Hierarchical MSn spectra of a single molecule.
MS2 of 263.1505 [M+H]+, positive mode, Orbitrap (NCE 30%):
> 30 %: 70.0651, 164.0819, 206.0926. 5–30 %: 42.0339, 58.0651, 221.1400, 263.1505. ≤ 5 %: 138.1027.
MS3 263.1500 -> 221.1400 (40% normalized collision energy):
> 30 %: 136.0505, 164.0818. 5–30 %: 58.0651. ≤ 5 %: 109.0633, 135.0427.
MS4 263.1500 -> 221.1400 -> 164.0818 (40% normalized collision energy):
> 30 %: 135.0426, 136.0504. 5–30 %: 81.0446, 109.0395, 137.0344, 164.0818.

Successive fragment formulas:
C13H19N4O2+ -(C2H2O)-> C11H17N4O+ -(C3H7N)-> C8H10N3O+
Molecular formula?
C13H18N4O2
Structure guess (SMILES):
CCN(C(C)=O)c1ccc(NC(=O)NC2CC2)cn1
